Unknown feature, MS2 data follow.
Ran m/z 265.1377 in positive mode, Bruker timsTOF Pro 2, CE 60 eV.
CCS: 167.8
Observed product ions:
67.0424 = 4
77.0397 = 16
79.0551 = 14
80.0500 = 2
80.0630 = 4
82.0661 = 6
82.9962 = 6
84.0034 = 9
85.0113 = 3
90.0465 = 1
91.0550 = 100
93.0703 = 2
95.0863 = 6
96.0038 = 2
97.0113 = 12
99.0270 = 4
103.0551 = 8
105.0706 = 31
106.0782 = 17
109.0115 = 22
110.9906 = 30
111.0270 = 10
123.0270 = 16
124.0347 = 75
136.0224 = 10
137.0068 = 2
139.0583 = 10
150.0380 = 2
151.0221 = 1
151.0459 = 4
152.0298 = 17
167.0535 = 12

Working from [M+H]+: M = 265.1377 - 1.0073 = 264.1304 Da.
17 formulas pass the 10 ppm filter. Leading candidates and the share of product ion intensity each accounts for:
C14H20N2OS +3.0 ppm, 89%
C19H17F -3.8 ppm, 36%
C16H18F2O -8.1 ppm, 36%
C16H21ClO +8.8 ppm, 36%
C7H17FN8S +8.8 ppm, 72%
Flag: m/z 110.9906 has no C7H17FN8S-derived formula; C14H20N2OS gives C5H3OS+.
Formula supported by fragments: C14H20N2OS, +3.0 ppm, RDBE 6.
Here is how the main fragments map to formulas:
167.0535 C9H11OS+, loss of C5H10N2
152.0298 C8H8OS+, loss of C6H13N2
139.0583 C8H11S+, loss of C6H10N2O
136.0224 C7H6NS+, loss of C7H15NO
124.0347 C7H8S+, loss of C7H13N2O
123.0270 C7H7S+, loss of C7H14N2O
110.9906 C5H3OS+, loss of C9H18N2
84.0034 C4H4S+, loss of C10H17N2O
82.0661 C5H8N+, loss of C9H13NOS
Each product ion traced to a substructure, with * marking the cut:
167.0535 *C(=O)c1ccc(C(C)(C)C)s1
139.0583 *c1ccc(C(C)(C)C)s1
110.9906 *C(=O)c1ccc(*)s1
84.0034 *c1ccc(*)s1
So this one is 5-tert-butyl-N-(1-cyanobutan-2-yl)thiophene-2-carboxamide, C14H20N2OS, with SMILES CCC(CC#N)NC(=O)c1ccc(C(C)(C)C)s1.
